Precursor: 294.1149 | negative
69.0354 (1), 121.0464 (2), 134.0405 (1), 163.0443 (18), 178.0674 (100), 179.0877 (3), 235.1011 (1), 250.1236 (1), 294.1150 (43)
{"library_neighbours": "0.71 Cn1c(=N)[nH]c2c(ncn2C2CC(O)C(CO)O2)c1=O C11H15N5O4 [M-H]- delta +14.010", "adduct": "[M-H]-", "formula": "C15H18FNO4", "fragments": "179.0877 C11H12FO-; 178.0674 C10H9FNO-; 163.0443 C9H6FNO-", "groups": "carboxylic acid, amide, benzene ring, aryl fluoride", "smiles": "CN(CC(=O)O)C(=O)c1ccc(F)c(COCC2CC2)c1", "instrument": "Bruker timsTOF Pro 2", "collision_energy": "20 eV", "ccs": "166.4"}
